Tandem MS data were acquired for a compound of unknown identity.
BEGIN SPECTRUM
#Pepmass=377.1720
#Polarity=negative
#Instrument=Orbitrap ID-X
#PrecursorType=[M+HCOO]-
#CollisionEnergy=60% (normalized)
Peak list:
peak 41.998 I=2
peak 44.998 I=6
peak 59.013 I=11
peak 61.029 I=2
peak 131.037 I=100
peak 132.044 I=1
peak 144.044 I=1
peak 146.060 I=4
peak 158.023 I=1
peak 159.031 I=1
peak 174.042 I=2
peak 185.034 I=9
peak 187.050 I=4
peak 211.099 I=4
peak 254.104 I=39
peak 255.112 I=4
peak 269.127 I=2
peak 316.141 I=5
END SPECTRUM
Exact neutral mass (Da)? 332.1736. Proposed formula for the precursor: C19H25N2O6-. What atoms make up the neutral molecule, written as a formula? C18H24N2O4. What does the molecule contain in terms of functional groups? amide, alcohol, methoxy, benzene ring, indole. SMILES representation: c1c(C(=O)NCC2(OCCO)CCCC2)[nH]c2cc(OC)ccc12.
